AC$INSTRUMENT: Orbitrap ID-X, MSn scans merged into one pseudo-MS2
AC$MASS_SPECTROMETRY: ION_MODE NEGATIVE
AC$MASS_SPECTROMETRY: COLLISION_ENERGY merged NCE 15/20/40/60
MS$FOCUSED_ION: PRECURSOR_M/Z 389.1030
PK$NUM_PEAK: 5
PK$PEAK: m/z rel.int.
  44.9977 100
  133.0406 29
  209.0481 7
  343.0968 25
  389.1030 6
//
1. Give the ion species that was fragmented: [M+HCOO]-
2. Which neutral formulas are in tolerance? C14H20N2O6S (+1.7 ppm), C17H17ClN4O2 (+2.3 ppm), C12H18Cl2N8 (+4.8 ppm), C13H15F3N6S (+4.9 ppm); 49 CHNOPSFCl formulas within 5 ppm
3. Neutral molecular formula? C17H17ClN4O2
4. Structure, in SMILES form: O=C(NCCn1cc(-c2ccoc2)cn1)NCc1ccc(Cl)cc1
